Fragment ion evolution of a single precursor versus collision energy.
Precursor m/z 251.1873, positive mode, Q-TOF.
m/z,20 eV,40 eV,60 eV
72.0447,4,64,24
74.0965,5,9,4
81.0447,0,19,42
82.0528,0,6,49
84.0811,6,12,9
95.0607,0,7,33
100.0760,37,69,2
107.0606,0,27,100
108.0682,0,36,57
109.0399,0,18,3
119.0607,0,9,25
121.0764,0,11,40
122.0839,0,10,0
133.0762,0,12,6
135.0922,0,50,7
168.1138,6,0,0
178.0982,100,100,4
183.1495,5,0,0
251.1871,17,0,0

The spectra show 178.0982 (C9H12N3O+) as the strongest signal at low energy, with 107.0606 (C6H7N2+) taking its place at high energy.
adduct	[M+H]+
formula	C13H22N4O
smiles	CCN(CC)C(=O)N1CCCCC1c1ncc[nH]1
name	N,N-diethyl-2-(1H-imidazol-2-yl)piperidine-1-carboxamide
